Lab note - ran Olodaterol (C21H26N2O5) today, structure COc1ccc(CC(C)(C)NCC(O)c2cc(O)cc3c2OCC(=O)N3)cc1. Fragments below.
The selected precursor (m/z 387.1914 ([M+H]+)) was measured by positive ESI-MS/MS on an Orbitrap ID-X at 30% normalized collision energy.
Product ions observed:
+ [up to 5%] | 135.080, 162.055 [C9H8NO2+], 225.087 [C10H13N2O4+]
++ [5 to 30%] | 121.065 [C8H9O+], 190.050 [C10H8NO3+]
+++ [over 30%] | 163.112 [C11H15O+], 207.076 [C10H11N2O3+]
